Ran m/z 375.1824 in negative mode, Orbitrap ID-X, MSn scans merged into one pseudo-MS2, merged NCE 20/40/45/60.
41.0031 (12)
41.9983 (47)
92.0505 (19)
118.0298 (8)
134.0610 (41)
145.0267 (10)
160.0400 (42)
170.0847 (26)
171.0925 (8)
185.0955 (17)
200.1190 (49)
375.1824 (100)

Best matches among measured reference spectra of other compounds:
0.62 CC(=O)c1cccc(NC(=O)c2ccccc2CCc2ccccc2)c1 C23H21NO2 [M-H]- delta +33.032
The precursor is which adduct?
[M-H]-
Possible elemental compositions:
C22H24N4O2 (-0.7 ppm), C17H25ClN8 (+1.6 ppm), C11H27ClF2N8O2 (-4.5 ppm); 33 CHNOPSFCl formulas within 5 ppm
Formula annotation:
C22H24N4O2
Give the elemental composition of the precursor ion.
C22H23N4O2-
Signature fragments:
41.9983 = cyanate
Functional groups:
amide, ketone, benzene ring, pyrazole
Annotated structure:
CC(=O)c1cccc(NC(=O)Cn2cc(-c3ccc(C)cc3)c(N(C)C)n2)c1
